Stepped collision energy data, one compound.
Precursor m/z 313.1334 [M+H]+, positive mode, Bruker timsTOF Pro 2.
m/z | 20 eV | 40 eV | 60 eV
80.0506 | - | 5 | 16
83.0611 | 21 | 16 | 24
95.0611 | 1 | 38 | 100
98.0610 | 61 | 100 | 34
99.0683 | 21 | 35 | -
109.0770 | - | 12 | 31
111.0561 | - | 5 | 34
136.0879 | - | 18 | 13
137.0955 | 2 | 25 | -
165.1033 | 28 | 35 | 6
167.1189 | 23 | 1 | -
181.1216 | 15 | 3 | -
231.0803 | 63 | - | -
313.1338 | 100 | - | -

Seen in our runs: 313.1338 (C13H21N4O3S+) tops the low-energy scan, 95.0611 (C5H7N2+) tops the high-energy scan.
Suggest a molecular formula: C13H20N4O3S
What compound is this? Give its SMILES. Cn1cc(C2OCCCC2NS(=O)(=O)CCCC#N)cn1
